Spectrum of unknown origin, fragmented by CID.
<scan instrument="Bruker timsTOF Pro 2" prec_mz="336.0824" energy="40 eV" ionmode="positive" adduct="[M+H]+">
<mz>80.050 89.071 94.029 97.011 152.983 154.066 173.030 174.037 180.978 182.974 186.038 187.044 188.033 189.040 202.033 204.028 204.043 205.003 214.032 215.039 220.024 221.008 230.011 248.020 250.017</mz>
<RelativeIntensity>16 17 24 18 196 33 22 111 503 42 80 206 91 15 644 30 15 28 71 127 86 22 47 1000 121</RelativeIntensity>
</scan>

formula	C15H17N3O2S2
smiles	CNC(=O)CNC(=O)c1c(-n2cccc2)sc2c1CCSC2
